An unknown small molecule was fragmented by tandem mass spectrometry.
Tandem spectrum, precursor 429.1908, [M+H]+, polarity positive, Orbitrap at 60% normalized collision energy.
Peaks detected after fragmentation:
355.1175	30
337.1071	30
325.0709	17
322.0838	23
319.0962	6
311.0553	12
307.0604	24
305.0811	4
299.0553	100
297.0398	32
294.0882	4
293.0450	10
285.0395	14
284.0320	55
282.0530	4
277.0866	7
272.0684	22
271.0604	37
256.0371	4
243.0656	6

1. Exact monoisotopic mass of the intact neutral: 428.1835
2. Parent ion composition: C24H29O7+
3. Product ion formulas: 299.0553 C16H11O6+, 284.0320 C15H8O6+, 271.0604 C15H11O5+
4. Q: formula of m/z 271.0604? C15H11O5+
5. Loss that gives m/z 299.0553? C8H18O
6. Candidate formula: C24H28O7
7. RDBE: 11
8. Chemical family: Organoheterocyclic compounds / Benzopyrans
9. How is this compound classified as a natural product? Shikimates and Phenylpropanoids / Xanthones / Plant xanthones
10. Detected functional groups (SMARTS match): phenol, alcohol, methoxy, benzene ring, prenyl
11. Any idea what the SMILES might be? OC(C)(C)CCc1c(O)cc2oc3cc(O)c(OC)c(CC=C(C)C)c3c(=O)c2c1O
12. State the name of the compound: Cratoxylone
